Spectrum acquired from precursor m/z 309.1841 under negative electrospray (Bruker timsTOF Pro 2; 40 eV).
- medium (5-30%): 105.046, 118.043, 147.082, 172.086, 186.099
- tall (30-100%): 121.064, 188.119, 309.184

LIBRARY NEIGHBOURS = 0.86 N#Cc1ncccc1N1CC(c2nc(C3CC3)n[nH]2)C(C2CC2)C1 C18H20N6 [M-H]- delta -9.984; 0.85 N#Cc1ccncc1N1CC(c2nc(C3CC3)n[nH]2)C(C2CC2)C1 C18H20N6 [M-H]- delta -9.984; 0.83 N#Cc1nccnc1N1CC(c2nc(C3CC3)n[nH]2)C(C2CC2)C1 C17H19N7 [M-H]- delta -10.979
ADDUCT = [M-H]-
CANDIDATE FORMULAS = C19H25F3 (+1.7 ppm), C17H22N6 (+2.5 ppm), C9H26N8O2S (+4.6 ppm), C21H26O2 (-6.1 ppm), C18H27FO3 (-9.8 ppm); 23 CHNOPSFCl formulas within 10 ppm
FORMULA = C17H22N6
PRECURSOR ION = C17H21N6-
SMILES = Cc1nccnc1N1CC(c2nc(C3CC3)n[nH]2)C(C2CC2)C1
